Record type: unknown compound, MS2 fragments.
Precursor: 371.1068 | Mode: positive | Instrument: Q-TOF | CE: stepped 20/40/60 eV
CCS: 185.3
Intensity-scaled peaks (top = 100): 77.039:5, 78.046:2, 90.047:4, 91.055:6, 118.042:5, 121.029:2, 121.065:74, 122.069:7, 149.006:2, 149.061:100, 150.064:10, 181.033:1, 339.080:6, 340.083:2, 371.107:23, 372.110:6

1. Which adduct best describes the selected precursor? [M+H]+
2. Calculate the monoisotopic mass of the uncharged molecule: 370.0987
3. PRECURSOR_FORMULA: C19H19N2O4S+
4. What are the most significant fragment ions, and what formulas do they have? 339.080 C18H15N2O3S+, 149.061 C9H9O2+, 121.065 C8H9O+, 118.042 C8H6O+, 91.055 C7H7+
5. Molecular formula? C19H18N2O4S
6. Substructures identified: ester; methoxy; thioether; benzene ring
7. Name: methyl 4-({[5-(2-ethoxyphenyl)-1,3,4-oxadiazol-2-yl]sulfanyl}methyl)benzoate
8. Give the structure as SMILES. CCOc1ccccc1-c1nnc(SCc2ccc(C(=O)OC)cc2)o1
